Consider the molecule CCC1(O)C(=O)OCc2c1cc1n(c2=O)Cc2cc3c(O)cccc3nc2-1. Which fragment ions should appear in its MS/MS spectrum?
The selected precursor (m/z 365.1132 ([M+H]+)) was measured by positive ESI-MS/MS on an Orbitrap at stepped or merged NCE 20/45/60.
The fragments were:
365.1125 999 "C20H17N2O5+", 321.1238 837 "C19H17N2O3+", 265.0975 467 "C16H13N2O2+", 236.0948 455 "C15H12N2O+", 235.0869 339 "C15H11N2O+"
184.0633 329, 237.1026 265 "C15H13N2O+", 264.0897 198 "C16H12N2O2+"
